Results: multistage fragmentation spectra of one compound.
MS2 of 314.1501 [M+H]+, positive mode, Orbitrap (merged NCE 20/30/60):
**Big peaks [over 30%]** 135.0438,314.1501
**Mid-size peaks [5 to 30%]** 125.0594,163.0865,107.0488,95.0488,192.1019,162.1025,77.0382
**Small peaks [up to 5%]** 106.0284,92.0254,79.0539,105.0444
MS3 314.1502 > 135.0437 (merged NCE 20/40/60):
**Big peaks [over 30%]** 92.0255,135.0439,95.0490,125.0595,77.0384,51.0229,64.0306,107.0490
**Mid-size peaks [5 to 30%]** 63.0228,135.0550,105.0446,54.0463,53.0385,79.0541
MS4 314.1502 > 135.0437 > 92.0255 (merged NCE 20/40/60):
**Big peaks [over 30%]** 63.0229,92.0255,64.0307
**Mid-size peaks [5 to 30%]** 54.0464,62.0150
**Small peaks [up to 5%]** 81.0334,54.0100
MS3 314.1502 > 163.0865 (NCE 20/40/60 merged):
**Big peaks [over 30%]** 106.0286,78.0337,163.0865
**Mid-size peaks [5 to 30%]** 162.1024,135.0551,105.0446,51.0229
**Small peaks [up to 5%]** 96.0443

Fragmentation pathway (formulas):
C17H20N3O3+ -(C9H13N3O)-> C8H7O2+ -(C2H3O)-> C6H4O+
C17H20N3O3+ -(C8H9NO2)-> C9H11N2O+
Formula:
C17H19N3O3
Please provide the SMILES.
COc1cccc(C(=O)NCCCNC(=O)c2ccncc2)c1
